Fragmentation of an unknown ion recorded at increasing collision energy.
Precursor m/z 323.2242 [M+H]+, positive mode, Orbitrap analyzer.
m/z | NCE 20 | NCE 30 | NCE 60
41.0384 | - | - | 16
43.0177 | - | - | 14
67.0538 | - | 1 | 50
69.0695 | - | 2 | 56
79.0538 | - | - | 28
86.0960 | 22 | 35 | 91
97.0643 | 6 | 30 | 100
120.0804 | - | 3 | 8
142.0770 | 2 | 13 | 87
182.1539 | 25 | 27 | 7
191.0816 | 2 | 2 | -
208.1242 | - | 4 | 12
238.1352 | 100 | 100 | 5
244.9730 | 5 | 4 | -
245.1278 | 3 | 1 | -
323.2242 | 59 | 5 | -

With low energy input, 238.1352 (C12H17FN3O+) is the prominent product ion; with high energy input, 97.0643 (C6H9O+) is.
Which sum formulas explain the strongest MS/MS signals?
238.1352 C12H17FN3O+, 208.1242 C11H15FN3+, 182.1539 C11H20NO+, 142.0770 C6H9FN3+, 97.0643 C6H9O+, 86.0960 C5H12N+, 79.0538 C6H7+, 69.0695 C5H9+
Which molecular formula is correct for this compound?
C17H27FN4O
Tentative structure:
Cc1nc(C)c(F)c(NCC2(N3CCCCC3)CCOCC2)n1
